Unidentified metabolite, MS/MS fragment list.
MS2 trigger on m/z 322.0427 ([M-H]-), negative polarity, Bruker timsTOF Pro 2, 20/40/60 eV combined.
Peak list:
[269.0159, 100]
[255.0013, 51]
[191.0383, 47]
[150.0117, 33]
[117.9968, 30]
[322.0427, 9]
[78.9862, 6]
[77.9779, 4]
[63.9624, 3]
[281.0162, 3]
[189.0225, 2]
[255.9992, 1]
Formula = C14H14ClN3O2S
Smiles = N#CCCCS(=O)(=O)Cc1ccn(-c2ccc(Cl)cc2)n1
